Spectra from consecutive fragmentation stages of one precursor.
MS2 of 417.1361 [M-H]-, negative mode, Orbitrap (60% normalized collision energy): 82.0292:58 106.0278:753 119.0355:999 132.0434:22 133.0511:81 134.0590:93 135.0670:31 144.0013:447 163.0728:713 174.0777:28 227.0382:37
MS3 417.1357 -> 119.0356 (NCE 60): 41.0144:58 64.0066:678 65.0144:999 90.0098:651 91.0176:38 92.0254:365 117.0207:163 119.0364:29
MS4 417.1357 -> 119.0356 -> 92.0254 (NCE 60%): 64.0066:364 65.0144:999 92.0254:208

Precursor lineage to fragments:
C18H19ClFN8O- -(C13H16ClFN4O)-> C5H3N4- -(CHN)-> C4H2N3-
Give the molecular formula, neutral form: C18H20ClFN8O
Any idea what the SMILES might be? CCn1nnc2c(N3CCN(CC(=O)Nc4ccc(F)c(Cl)c4)CC3)ncnc21
